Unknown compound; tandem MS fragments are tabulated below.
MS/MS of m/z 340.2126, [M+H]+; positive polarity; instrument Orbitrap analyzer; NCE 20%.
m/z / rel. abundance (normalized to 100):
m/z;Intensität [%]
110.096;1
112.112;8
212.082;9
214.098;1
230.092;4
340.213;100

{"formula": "C19H25N5O", "smiles": "Cc1ccc(Nc2cccc(C(=O)NCC3(C)CCNCC3)c2)nn1", "name": "N-[(4-methylpiperidin-4-yl)methyl]-3-[(6-methylpyridazin-3-yl)amino]benzamide"}
